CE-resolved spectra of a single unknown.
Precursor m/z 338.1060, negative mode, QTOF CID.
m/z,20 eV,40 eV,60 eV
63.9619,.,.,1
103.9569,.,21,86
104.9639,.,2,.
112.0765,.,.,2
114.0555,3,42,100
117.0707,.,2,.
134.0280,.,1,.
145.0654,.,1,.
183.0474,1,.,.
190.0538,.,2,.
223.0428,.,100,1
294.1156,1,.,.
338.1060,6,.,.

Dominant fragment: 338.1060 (C16H20NO5S-) at low energy, 114.0555 (C5H8NO2-) at high energy.
The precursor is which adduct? [M-H]-. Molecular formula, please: C16H21NO5S. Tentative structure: O=C(O)C1CCCN1C(=O)CS(=O)(=O)CCCc1ccccc1. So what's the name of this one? 1-[2-(3-phenylpropanesulfonyl)acetyl]pyrrolidine-2-carboxylic acid.
